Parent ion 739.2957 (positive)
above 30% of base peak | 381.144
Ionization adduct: [2M+Na]+. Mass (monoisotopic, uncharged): 358.1529. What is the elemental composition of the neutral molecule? C19H22N2O5. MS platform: Bruker timsTOF Pro 2. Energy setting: 20 eV. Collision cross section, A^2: 255.9.
